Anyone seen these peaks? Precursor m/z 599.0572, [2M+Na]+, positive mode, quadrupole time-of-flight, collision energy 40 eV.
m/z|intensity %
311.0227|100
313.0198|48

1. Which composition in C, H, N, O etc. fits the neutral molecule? C11H13ClN2O3S
